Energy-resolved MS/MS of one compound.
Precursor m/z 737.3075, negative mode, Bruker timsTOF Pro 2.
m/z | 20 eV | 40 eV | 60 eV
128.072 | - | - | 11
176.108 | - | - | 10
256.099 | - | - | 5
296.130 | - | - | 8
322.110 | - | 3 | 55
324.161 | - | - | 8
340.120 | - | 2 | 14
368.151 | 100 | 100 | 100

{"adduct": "[2M-H]-", "fragments": "368.151 C21H22NO5-, 340.120 C19H18NO5-, 322.110 C19H16NO4-, 128.072 C6H10NO2-", "formula": "C21H23NO5", "smiles": "C1CN(C(=O)c2ccccc2Oc2ccccc2OCC)CCC1C(=O)O"}
